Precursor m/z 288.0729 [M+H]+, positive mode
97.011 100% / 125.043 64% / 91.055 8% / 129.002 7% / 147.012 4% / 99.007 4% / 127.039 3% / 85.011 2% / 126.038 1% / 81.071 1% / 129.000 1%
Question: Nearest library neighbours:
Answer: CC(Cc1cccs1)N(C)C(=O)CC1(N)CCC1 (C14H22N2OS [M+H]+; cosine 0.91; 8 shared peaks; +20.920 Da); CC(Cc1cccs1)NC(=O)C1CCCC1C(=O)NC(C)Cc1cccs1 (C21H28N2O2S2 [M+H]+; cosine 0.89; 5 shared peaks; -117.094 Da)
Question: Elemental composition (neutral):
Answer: C12H17NO3S2
Question: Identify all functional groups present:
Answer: amide, sulfone, thiophene
Question: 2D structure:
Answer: CC(Cc1cccs1)NC(=O)C1CCS(=O)(=O)C1
Question: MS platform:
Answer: Bruker timsTOF Pro 2
Question: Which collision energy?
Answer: 40 eV
Question: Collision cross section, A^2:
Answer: 161.0
